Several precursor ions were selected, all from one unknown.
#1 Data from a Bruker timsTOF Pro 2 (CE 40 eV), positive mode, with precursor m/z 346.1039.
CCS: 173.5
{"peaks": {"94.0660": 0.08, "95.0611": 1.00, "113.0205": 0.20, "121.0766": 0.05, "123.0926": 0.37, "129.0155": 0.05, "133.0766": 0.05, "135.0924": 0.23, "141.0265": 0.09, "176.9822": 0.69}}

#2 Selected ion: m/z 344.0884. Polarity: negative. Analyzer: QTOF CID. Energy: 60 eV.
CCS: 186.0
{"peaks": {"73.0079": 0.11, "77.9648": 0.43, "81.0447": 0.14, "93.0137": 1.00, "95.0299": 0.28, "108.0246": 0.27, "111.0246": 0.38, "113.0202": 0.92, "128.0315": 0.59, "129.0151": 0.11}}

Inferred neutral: 345.0966 from 346.1039 as [M+H]+; 345.0957 from 344.0884 as [M-H]-
FORMULA: C14H17F2N3O3S
FRAGMENTS: from the [M-H]- precursor, 113.0202 C6H3F2-, 95.0299 C6H4F-, 81.0447 C4H5N2-, 77.9648 NO2S-, 73.0079 C6H-
SMILES: Cn1cc(CC(CO)CNS(=O)(=O)c2cc(F)ccc2F)cn1
NAME: 2,5-difluoro-N-{3-hydroxy-2-[(1-methyl-1H-pyrazol-4-yl)methyl]propyl}benzene-1-sulfonamide
